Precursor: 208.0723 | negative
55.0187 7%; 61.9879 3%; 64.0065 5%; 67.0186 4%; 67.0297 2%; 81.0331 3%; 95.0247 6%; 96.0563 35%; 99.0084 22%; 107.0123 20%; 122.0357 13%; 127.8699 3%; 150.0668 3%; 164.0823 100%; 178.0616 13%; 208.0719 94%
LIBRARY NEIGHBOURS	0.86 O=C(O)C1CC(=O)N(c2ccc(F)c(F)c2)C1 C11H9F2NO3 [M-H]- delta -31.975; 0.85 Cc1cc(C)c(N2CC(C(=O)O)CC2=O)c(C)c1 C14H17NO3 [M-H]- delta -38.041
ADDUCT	[M-H]-
CANDIDATE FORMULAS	C7H13F2N3S (-1.2 ppm), C9H11N3O3 (-2.2 ppm)
FORMULA	C9H11N3O3
RDBE	6
GROUPS	carboxylic acid, lactam, pyrazole
SMILES	Cn1cc(N2CC(C(=O)O)CC2=O)cn1
INSTRUMENT	Orbitrap ID-X, MSn scans merged into one pseudo-MS2
COLLISION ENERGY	merged NCE 20/30/40/60
